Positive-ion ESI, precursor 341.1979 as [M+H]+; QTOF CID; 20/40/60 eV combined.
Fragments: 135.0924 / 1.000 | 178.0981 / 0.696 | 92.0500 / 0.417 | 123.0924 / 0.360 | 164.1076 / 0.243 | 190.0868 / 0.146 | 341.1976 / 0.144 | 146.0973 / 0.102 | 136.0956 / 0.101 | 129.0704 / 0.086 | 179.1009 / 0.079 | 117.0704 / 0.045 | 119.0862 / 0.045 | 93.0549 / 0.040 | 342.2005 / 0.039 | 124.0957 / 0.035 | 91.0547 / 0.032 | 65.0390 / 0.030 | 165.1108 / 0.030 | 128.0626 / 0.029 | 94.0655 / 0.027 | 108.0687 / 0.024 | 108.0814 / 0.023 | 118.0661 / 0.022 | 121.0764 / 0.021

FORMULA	C19H24N4O2
SMILES	CN(C)c1ncccc1CNC(=O)N1CCc2ccccc2C1CO
